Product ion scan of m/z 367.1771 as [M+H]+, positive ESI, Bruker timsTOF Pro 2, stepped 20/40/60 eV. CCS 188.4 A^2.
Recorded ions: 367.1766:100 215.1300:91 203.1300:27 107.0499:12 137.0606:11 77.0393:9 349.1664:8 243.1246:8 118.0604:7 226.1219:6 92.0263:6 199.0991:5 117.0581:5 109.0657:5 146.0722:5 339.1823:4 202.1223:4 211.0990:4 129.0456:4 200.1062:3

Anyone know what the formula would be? C20H22N4O3
What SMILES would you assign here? COc1cccc(OCC(=O)Nc2ccccc2-c2nc(C(C)C)n[nH]2)c1
